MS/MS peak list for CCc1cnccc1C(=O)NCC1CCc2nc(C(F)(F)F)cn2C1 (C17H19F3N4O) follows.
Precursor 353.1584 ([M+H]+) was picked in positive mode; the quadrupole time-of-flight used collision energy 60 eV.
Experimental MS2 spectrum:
{"data": [[77.0384, 16], [78.0337, 34], [79.0544, 15], [106.0653, 100], [134.0604, 63], [149.0325, 13], [168.0497, 15], [183.0733, 18]]}
